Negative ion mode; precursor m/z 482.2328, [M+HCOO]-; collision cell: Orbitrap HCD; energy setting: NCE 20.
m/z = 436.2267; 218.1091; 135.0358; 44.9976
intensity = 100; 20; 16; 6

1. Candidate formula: C23H28FN7O
2. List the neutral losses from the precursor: CH2O2 (formic acid from the adduct) to 436.2267
3. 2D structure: CC(C)(C)c1ccc(NC(=O)N2CCN(Cc3nnnn3-c3ccc(F)cc3)CC2)cc1
